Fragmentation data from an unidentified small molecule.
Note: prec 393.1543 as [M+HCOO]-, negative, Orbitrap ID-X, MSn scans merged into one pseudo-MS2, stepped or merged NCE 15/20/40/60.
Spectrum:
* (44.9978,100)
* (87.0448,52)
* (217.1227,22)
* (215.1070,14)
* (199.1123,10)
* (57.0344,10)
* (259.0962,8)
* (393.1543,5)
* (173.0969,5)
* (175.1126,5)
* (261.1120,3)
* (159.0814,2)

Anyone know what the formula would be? C19H24O6
Classification: Terpene lactones
Report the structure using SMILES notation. C=C1C(=O)OC2C=C(C)C(=O)C=CC(C)(O)CC(OC(=O)C(C)C)C12
Which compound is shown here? tagitinin C
